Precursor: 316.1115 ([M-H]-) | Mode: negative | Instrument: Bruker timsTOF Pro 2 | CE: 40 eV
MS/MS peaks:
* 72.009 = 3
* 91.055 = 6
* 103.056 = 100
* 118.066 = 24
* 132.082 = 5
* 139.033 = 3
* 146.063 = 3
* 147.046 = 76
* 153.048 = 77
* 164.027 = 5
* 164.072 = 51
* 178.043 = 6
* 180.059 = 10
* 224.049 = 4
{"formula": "C18H20ClNO2", "smiles": "Cc1cc(Cl)cc(C)c1CNC(Cc1ccccc1)C(=O)O"}
